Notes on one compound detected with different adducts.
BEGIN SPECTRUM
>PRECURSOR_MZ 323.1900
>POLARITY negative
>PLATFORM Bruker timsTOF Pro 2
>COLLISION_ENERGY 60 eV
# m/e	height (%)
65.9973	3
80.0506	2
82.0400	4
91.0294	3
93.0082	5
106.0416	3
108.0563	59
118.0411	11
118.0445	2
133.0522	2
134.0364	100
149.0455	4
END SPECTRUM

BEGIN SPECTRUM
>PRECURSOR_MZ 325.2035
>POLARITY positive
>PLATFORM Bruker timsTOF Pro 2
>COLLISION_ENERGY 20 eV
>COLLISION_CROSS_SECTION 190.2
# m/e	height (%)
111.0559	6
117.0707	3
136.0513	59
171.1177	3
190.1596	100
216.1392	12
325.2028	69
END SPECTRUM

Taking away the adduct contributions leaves 324.1973 from 323.1900 as [M-H]-; 324.1962 from 325.2035 as [M+H]+.
1. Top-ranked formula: C19H24N4O
2. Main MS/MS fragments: from the [M-H]- precursor, 149.0455 C6H5N4O-, 134.0364 C6H4N3O-, 118.0411 C6H4N3-, 108.0563 C5H6N3-, 106.0416 C5H4N3-
3. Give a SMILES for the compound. Cc1nnccc1NC(=O)N1CCC(CCc2ccccc2)CC1
